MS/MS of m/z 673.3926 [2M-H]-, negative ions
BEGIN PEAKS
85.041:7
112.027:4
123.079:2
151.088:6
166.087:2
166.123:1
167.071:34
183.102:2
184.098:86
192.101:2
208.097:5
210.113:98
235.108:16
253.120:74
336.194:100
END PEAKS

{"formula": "C17H27N3O4", "smiles": "O=C(O)C1CCC(CC(=O)NC(C)c2nc(C(C)(C)C)no2)CC1", "instrument": "Bruker timsTOF Pro 2", "collision_energy": "60 eV", "ccs": "263.5"}
